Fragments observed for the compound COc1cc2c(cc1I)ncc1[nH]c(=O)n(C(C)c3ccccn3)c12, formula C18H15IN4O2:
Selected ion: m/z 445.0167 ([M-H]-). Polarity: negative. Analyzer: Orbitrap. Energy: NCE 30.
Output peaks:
(338.9496,999) "C11H6IN3O2-";
(126.9044,272) "I-";
(323.9264,116) "C10H3IN3O2-";
(445.0156,106) "C18H14IN4O2-";
(339.9574,62) "C11H7IN3O2-";
(429.9922,25) "C17H11IN4O2-"
